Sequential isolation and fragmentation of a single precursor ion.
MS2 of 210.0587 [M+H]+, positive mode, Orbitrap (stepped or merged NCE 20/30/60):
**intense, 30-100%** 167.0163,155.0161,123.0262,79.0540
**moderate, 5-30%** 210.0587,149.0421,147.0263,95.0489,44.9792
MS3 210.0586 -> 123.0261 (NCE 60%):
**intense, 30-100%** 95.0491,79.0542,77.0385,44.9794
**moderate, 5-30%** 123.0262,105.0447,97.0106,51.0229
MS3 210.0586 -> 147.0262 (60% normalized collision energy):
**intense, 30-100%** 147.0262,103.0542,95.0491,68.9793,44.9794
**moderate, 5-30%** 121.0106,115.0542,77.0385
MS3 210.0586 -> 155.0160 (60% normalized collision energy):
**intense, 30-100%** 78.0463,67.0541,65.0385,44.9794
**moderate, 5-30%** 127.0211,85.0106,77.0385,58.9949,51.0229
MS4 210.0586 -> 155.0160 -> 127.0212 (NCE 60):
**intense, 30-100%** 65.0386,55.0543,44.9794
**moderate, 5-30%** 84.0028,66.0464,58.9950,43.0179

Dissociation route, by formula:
C10H12NO2S+ -(CH5NO2)-> C9H7S+
C10H12NO2S+ -(C3H5N)-> C7H7O2S+ -(CO)-> C6H7OS+
Formula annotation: C10H11NO2S. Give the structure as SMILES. O=C(O)c1cc2c(s1)CN(C1CC1)C2.
